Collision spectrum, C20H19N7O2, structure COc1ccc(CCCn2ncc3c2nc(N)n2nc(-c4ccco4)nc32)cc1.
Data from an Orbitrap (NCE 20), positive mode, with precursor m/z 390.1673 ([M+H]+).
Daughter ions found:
121.064|84 = C8H9O+; 149.096|54 = C10H13O+; 242.078|45 = C10H8N7O+; 390.168|1000 = C20H20N7O2+
